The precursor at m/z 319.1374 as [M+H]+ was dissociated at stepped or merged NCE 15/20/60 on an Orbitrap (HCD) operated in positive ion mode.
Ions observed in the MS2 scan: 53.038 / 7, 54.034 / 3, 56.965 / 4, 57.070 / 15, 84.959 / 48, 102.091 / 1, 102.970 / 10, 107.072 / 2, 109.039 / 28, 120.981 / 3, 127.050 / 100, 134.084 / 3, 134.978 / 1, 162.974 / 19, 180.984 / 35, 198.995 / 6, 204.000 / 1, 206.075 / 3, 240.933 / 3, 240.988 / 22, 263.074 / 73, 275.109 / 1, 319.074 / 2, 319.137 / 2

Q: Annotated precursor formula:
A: C16H17F2N4O+
Q: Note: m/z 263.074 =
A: C12H9F2N4O+
Q: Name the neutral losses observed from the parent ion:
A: C4H8 (butene) to 263.074
Q: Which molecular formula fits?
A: C16H16F2N4O
Q: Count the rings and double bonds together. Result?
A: 10
Q: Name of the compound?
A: 5-(1-tert-butyl-5-methyl-1H-pyrazol-3-yl)-3-(3,4-difluorophenyl)-1,2,4-oxadiazole
Q: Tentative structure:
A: Cc1cc(-c2nc(-c3ccc(F)c(F)c3)no2)nn1C(C)(C)C
